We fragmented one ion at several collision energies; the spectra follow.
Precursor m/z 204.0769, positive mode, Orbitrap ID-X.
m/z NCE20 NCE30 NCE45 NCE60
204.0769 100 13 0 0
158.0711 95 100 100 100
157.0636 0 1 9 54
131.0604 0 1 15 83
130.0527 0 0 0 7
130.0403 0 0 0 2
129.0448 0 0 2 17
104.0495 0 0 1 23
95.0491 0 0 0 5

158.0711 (C9H8N3+) becomes the base peak at high energy, while 204.0769 (C10H10N3O2+) holds that role at low energy.
Question: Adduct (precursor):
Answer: [M+H]+
Question: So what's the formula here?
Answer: C10H9N3O2
Question: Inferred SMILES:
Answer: O=C(O)CNc1ncnc2ccccc12
